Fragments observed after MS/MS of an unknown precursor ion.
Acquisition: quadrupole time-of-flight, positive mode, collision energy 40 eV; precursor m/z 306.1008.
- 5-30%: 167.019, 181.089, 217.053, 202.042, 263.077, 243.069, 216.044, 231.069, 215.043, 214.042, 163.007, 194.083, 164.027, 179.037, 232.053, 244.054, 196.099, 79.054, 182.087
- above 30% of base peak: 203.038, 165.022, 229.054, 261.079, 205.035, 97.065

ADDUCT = [M+H]+
FORMULA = C15H16ClN3O2
GROUPS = amide; aniline nitrogen; nitrile; benzene ring; pyrrolidine; aryl chloride
SMILES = N#Cc1ccc(Cl)cc1N1CC2COCCC2(C(N)=O)C1
NAME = (3aR,7aR)-2-(5-chloro-2-cyanophenyl)-octahydropyrano[3,4-c]pyrrole-7a-carboxamide
